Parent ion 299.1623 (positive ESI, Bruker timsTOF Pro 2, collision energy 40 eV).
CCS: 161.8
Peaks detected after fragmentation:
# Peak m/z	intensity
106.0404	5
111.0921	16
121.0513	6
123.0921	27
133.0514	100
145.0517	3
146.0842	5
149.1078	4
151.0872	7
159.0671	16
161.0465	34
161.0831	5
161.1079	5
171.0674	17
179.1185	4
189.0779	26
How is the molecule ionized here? [M+H]+. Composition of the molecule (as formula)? C15H18N6O. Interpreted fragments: 189.0779 C9H9N4O+, 171.0674 C9H7N4+, 161.0465 C7H5N4O+, 159.0671 C8H7N4+, 151.0872 C8H11N2O+, 133.0514 C6H5N4+, 123.0921 C7H11N2+, 111.0921 C6H11N2+. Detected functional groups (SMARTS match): nitrile, pyrazole, pyrimidine. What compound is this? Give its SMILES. Cc1nn(C)c(C)c1C1OCCC1Nc1nccc(C#N)n1.
